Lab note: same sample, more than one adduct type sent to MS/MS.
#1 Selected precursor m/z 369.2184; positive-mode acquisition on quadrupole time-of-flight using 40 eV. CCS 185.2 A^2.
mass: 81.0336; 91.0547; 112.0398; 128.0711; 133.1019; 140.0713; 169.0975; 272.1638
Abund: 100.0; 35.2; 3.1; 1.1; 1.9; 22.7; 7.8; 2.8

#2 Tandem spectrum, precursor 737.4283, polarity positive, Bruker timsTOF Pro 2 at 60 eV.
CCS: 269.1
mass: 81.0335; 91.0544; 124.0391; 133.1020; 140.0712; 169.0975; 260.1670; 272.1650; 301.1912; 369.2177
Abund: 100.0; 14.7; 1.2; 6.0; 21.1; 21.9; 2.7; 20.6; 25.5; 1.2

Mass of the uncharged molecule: 368.2111 from 369.2184 as [M+H]+; 368.2105 from 737.4283 as [2M+H]+.
{"formula": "C22H28N2O3", "fragments": "from the [2M+H]+ precursor, 301.1912 C18H25N2O2+; 272.1650 C17H22NO2+; 169.0975 C8H13N2O2+; 140.0712 C7H10NO2+; 81.0335 C5H5O+", "smiles": "CCC(Cc1ccccc1)N(CC)C(=O)C1CC(=O)N(Cc2ccco2)C1", "name": "N-ethyl-1-[(furan-2-yl)methyl]-5-oxo-N-(1-phenylbutan-2-yl)pyrrolidine-3-carboxamide"}
